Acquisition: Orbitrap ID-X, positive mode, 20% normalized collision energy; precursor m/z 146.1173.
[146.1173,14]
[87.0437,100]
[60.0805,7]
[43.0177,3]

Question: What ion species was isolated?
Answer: [M]+
Question: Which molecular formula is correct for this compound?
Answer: C7H16NO2+
Question: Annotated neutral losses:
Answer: C3H9N (trimethylamine) to 87.0437
Question: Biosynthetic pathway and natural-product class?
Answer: Fatty acids; Fatty esters; Wax monoesters
Question: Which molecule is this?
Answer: acetylcholine
Question: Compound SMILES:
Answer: CC(=O)OCC[N+](C)(C)C
Question: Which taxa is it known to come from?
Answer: Homo sapiens
